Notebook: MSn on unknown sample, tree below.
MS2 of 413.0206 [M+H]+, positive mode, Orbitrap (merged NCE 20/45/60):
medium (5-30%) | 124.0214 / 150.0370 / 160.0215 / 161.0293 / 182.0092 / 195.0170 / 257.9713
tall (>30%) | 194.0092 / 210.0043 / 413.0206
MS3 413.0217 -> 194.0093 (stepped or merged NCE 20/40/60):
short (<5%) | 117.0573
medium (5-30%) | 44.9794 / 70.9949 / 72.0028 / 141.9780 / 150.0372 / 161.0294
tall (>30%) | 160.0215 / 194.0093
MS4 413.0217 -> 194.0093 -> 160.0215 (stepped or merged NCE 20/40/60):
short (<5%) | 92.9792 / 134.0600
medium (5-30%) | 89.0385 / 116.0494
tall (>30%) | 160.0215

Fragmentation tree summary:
C17H18ClN2O2S3+ -(C8H10ClNO2S)-> C9H8NS2+ -(H2S)-> C9H6NS+
formula: C17H17ClN2O2S3
smiles: Cc1csc(-c2cc(S(=O)(=O)NCCc3ccc(Cl)cc3)c(C)s2)n1
name: N-[2-(4-chlorophenyl)ethyl]-2-methyl-5-(4-methyl-1,3-thiazol-2-yl)thiophene-3-sulfonamide
